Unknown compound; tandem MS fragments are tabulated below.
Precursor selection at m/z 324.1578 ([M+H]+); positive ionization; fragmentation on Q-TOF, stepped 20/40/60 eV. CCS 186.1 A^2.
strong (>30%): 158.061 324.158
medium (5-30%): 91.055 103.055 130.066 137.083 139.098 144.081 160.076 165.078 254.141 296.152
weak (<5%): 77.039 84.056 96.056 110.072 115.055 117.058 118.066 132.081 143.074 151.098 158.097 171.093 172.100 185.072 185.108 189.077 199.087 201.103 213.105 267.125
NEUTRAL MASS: 323.1495
PRECURSOR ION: C16H18N7O+
FRAGMENTS: 165.078 C7H9N4O+, 139.098 C6H11N4+, 137.083 C6H9N4+, 110.072 C5H8N3+, 96.056 C4H6N3+, 91.055 C7H7+
DIAGNOSTIC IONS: 77.039 = phenyl
FORMULA: C16H17N7O
RDBE: 12
GROUPS: amide, benzene ring
SMILES: c1(C)nnc2n1CCN(C(=O)c1cn(-c3cccc(C)c3)nn1)C2
NAME: 4-{3-methyl-5H,6H,7H,8H-[1,2,4]triazolo[4,3-a]pyrazine-7-carbonyl}-1-(3-methylphenyl)-1H-1,2,3-triazole
